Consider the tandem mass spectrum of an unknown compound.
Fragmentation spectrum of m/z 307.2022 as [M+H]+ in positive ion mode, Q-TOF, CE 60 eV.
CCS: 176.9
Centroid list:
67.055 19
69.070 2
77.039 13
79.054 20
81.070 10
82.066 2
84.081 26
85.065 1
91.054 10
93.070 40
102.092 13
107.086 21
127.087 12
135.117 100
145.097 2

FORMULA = C17H26N2O3
SMILES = NC(=O)N1CCCC1COC(=O)C1C2CC3CC(C2)CC1C3
NAME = (1-carbamoylpyrrolidin-2-yl)methyl adamantane-2-carboxylate
